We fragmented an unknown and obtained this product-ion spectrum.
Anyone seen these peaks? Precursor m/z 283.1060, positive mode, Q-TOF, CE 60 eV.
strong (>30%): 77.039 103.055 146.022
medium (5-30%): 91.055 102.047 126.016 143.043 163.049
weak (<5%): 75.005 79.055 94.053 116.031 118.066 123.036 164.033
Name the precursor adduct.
[M+H]+
What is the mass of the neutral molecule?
282.0980
Which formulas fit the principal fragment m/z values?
163.049 C6H6F3N2+, 146.022 C6H3F3N+, 102.047 C8H6+, 91.055 C7H7+
Fragment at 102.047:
C8H6+
What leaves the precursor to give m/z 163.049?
C8H8O
Characteristic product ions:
91.055 = benzyl/tropylium
Deduce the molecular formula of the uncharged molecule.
C14H13F3N2O
Which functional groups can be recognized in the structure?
alcohol, benzene ring, pyridine, trifluoromethyl
Report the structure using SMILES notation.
OCC(Nc1ccc(C(F)(F)F)cn1)c1ccccc1
